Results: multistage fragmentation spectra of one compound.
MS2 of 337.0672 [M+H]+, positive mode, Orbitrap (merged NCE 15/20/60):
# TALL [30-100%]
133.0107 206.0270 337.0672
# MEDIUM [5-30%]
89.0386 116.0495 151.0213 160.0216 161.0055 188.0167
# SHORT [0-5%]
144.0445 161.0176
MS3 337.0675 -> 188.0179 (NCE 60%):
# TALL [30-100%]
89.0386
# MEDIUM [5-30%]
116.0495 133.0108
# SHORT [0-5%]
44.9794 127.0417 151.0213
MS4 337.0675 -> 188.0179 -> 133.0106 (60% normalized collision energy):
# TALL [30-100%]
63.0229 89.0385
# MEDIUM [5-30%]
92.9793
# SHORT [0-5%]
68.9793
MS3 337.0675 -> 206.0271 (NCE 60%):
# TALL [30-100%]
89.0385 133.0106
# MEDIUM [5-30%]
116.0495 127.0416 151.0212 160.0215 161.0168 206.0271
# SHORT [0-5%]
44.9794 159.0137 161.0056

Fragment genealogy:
C15H17N2O3S2+ -(C5H11NO2S)-> C10H6NOS+ -(C2HNO)-> C8H5S+
Give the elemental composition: C15H16N2O3S2. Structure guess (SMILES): CS(=O)(=O)C1CCN(C(=O)c2ncsc2-c2ccccc2)C1.
